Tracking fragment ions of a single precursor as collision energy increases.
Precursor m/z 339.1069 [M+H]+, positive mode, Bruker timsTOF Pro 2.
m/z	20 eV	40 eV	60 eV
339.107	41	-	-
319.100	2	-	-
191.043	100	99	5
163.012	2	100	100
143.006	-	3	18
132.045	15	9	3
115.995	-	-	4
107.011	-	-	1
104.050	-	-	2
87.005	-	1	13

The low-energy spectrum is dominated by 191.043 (C7H6F3N2O+), the high-energy spectrum by 163.012 (C5H2F3N2O+).
fragments	191.043 C7H6F3N2O+, 163.012 C5H2F3N2O+
formula	C15H13F3N4O2
smiles	CCn1cc(C(=O)NCc2nc3ccccc3o2)c(C(F)(F)F)n1
